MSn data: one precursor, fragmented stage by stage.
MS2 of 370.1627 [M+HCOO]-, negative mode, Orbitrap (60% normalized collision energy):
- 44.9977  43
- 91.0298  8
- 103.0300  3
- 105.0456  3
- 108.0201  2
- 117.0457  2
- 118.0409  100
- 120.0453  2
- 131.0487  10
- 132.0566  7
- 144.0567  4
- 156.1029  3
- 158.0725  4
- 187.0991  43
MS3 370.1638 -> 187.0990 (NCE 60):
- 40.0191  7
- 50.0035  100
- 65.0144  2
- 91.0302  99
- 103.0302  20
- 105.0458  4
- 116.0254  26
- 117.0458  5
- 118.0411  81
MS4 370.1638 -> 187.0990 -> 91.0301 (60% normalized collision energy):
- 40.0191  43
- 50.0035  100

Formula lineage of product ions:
C17H20N7O3- -(C7H9N3O3)-> C10H11N4- -(C5H8N2)-> C5H3N2-
- Formula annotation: C16H19N7O
- What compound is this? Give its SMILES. CCn1cc(NC(=O)N2CCN(c3ccc(C#N)cn3)CC2)cn1
